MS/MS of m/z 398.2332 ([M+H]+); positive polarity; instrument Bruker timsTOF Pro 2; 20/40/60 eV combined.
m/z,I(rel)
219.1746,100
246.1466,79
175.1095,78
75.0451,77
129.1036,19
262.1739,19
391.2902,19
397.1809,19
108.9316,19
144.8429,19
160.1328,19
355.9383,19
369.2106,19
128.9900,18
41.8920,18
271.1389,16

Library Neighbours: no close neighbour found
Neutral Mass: 397.2253
Formula: C24H31NO4
Precursor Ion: C24H32NO4+
Groups: amide; methoxy; benzene ring
Smiles: COc1cc(C)c(C(C)NC(=O)C2(c3ccc(C)cc3)CCOCC2)cc1OC
Name: N-[1-(4,5-dimethoxy-2-methylphenyl)ethyl]-4-(4-methylphenyl)oxane-4-carboxamide
